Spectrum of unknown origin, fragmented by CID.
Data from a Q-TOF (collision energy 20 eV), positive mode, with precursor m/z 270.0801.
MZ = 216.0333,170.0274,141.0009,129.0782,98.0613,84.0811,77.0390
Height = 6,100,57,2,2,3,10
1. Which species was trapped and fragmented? [M+H]+
2. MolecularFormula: C12H15NO4S
3. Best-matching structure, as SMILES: c1(S(=O)(=O)N(CC(=O)O)CC2CC2)ccccc1
